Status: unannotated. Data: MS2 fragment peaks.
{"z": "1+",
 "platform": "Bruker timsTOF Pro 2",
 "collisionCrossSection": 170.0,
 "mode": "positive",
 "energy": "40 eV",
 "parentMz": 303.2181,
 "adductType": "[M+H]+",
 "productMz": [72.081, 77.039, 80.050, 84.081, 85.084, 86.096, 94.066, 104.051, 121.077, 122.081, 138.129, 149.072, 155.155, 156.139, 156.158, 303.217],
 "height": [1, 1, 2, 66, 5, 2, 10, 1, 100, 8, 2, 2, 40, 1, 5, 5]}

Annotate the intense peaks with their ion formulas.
155.155 C9H19N2+; 121.077 C7H9N2+; 84.081 C5H10N+
Assignment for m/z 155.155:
C9H19N2+
What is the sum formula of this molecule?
C17H26N4O
RDBE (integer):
7
Structural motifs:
amide, tertiary amine, pyrrolidine, pyrazole
SMILES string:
O=C(C1CCc2cn[nH]c2C1)N1CCC(CN2CCCC2)C1
